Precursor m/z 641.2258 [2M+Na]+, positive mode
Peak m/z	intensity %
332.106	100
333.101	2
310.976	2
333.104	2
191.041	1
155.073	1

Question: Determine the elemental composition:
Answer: C16H17F2NO3
Question: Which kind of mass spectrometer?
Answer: Bruker timsTOF Pro 2
Question: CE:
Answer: 60 eV
Question: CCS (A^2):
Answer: 245.1
